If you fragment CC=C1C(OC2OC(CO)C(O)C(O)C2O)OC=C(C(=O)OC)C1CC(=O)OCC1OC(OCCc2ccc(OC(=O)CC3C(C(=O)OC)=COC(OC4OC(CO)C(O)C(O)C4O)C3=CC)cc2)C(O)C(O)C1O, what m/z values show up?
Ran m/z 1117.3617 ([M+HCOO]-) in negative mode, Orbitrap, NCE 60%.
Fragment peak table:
(59.0133 343) <C2H3O2->
(68.9975 637) <C3HO2->
(69.0339 118) <C4H5O->
(71.0132 581) <C3H3O2->
(85.0288 154) <C4H5O2->
(89.0238 368) <C3H5O3->
(93.0338 258)
(95.0132 90) <C5H3O2->
(99.0082 110) <C4H3O3->
(101.0237 999) <C4H5O3->
(113.0238 195) <C5H5O3->
(119.0342 126) <C4H7O4->
(119.0495 443)
(121.0288 432)
(137.0605 75)
(153.0185 347) <C7H5O4->
